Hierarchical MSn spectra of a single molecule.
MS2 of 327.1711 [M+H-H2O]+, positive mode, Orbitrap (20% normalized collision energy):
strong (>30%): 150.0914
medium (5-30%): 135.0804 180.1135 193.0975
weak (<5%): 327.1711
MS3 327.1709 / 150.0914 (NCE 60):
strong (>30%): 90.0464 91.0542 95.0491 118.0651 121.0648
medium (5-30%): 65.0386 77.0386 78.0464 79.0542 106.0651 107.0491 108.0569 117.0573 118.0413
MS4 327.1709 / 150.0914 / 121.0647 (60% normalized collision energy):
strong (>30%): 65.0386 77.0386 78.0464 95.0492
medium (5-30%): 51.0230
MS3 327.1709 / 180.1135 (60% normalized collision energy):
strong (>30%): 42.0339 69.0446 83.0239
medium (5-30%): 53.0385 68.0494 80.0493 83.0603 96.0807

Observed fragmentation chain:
C19H23N2O3+, minus C10H11NO2 gives C9H12NO+, minus CH3N gives C8H9O+
formula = C19H24N2O4
smiles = c1(C(O)CNC(=O)NC(C)c2cccc(OC)c2)cccc(OC)c1
